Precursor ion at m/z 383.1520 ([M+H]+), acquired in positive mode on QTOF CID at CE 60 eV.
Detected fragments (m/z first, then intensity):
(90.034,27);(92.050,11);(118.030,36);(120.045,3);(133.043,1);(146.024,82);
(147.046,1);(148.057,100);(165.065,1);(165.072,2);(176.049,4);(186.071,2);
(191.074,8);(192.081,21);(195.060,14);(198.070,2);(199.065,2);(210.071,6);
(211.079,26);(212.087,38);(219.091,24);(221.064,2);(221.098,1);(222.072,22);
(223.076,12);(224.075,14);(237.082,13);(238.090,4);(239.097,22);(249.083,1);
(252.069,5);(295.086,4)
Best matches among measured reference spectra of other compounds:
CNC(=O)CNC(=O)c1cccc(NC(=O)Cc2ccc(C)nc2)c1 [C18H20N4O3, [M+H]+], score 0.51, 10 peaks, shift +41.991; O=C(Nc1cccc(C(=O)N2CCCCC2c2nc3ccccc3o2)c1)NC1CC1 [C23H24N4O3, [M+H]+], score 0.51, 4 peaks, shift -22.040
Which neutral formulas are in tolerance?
C20H19FN4O3 (+1.6 ppm), C19H24ClFN2O3 (-3.2 ppm), C15H27F5OS2 (+6.2 ppm); 116 CHNOPSFCl formulas within 10 ppm
Deduce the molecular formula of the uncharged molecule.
C20H19FN4O3
For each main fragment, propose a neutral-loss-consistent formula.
219.091 C15H11N2+, 148.057 C9H7FN+, 90.034 C6H4N+
Structure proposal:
NC(=O)CCNC(=O)c1cccc(NC(=O)Cc2c[nH]c3ccc(F)cc23)c1
